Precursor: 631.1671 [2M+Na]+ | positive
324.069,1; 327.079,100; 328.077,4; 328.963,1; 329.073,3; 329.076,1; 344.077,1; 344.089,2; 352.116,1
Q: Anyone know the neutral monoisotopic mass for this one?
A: 304.0882
Q: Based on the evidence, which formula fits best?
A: C15H16N2O3S
Q: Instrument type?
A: Bruker timsTOF Pro 2
Q: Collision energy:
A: 20 eV
Q: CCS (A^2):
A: 238.6
